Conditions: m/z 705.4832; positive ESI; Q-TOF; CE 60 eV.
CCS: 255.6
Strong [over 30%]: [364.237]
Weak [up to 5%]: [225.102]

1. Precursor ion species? [2M+Na]+
2. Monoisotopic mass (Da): 341.2467
3. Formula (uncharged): C21H31N3O
4. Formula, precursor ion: C42H62N6NaO2+
5. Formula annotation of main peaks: 364.237 C21H31N3NaO+; 225.102 C14H13N2O+
6. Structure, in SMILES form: O=C(NCC1CCN(c2ccccc2)C1)N1CCCC1C1CCCC1
